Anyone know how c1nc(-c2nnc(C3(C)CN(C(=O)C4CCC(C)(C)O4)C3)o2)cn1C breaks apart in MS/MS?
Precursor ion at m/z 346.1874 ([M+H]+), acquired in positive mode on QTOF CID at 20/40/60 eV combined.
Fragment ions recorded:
<peak mz="191.0935" i="100"/> "C9H11N4O+"
<peak mz="346.1876" i="57"/> "C17H24N5O3+"
<peak mz="220.1202" i="53"/> "C10H14N5O+"
<peak mz="81.0706" i="12"/> "C6H9+"
<peak mz="328.1768" i="12"/> "C17H22N5O2+"
<peak mz="163.0987" i="9"/> "C8H11N4+"
<peak mz="108.0565" i="8"/> "C5H6N3+"
<peak mz="109.0404" i="5"/> "C5H5N2O+"
